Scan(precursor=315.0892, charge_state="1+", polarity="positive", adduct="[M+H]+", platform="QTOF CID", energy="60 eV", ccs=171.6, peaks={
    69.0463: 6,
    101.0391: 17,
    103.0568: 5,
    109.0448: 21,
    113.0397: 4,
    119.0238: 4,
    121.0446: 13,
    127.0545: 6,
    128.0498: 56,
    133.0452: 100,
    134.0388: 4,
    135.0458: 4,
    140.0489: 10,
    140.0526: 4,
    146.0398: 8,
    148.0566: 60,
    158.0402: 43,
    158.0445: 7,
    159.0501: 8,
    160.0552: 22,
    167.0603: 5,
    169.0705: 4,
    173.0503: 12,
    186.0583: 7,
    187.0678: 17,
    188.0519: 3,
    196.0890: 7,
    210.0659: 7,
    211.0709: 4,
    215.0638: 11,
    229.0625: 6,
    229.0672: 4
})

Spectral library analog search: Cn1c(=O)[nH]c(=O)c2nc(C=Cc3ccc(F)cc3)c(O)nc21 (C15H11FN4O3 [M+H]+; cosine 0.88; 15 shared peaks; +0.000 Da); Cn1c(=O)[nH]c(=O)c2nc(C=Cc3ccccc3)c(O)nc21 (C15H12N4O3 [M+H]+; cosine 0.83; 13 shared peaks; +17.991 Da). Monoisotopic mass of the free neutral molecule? 314.0815. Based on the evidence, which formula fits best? C15H11FN4O3. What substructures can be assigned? benzene ring, pyrimidine, aryl fluoride. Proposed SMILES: Cn1c(=O)[nH]c(=O)c2nc(C=Cc3ccccc3F)c(O)nc21. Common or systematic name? 6-[2-(2-fluorophenyl)ethenyl]-7-hydroxy-1-methyl-1,2,3,4-tetrahydropteridine-2,4-dione.
